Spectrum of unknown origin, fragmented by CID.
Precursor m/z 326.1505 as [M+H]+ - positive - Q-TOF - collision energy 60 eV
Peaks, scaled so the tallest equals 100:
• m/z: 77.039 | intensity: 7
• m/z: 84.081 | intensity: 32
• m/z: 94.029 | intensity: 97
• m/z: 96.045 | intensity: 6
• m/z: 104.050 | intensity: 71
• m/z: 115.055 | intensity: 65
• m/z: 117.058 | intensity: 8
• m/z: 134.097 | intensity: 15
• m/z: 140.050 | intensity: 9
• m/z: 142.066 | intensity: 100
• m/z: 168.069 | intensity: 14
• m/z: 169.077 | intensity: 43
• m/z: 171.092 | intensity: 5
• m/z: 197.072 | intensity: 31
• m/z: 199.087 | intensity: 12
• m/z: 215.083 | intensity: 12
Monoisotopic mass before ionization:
325.1426
Formula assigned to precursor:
C18H20N3O3+
Top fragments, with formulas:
197.072 C12H9N2O+, 169.077 C11H9N2+, 104.050 C7H6N+, 94.029 C5H4NO+, 84.081 C5H10N+
What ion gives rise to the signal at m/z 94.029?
C5H4NO+
Assign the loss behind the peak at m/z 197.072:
C6H11NO2
Which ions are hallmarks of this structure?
84.081 = tetrahydropyridinium (piperidine type); 77.039 = phenyl
Assigned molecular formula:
C18H19N3O3
Unsaturation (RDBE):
11
Functional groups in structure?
carboxylic acid, amide, benzene ring, piperidine, pyrimidine
Can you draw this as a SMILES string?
O=C(O)C1CCCCN1C(=O)c1cnc(-c2ccccc2)nc1C
